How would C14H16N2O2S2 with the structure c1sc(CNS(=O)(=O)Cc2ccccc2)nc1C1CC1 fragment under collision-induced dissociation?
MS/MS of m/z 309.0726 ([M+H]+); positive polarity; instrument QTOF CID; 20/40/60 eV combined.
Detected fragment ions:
- +++ [over 30%]: 91.0552
- ++ [5 to 30%]: 97.0116, 126.0381, 138.0380, 245.1116, 309.0735
- + [up to 5%]: 98.0141, 109.0767
